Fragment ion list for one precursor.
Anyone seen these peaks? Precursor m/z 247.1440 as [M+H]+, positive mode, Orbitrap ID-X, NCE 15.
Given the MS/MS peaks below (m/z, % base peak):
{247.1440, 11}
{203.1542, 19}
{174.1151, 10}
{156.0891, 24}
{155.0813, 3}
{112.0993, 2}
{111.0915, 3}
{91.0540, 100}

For [M+H]+ the neutral molecule weighs 247.1440 - 1.0073 = 246.1367.
We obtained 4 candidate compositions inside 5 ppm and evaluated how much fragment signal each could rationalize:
C14H18N2O2 -0.4 ppm, 100%
C9H19ClN6 +3.1 ppm, 3%
C7H18N8S -3.2 ppm, 65%
No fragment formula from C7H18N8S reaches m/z 203.1542, yet C14H18N2O2 explains it as C13H19N2+.
Most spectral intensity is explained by C14H18N2O2; it sits at -0.4 ppm with RDBE 7.
Taking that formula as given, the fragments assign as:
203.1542 C13H19N2+, loss of carbon dioxide (CO2)
174.1151 C11H14N2+, loss of C3H5O2
156.0891 C7H12N2O2+, loss of C7H7
91.0540 C7H7+, loss of C7H12N2O2; benzyl/tropylium
Fragments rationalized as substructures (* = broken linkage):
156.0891 *OC(=O)N1CCNC2(CC2)C1
91.0540 *Cc1ccccc1
Structure: O=C(OCc1ccccc1)N1CCNC2(CC2)C1 (C14H18N2O2).
Be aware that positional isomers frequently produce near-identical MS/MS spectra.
